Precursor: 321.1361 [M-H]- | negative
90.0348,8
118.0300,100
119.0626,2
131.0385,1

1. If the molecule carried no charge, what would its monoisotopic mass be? 322.1430
2. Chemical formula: C18H18N4O2
3. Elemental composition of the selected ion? C18H17N4O2-
4. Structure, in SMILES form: N#Cc1ccc(OC2CN(C(=O)C3CCCc4[nH]ncc43)C2)cc1
5. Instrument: Bruker timsTOF Pro 2
6. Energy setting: 60 eV
7. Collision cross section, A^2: 180.8
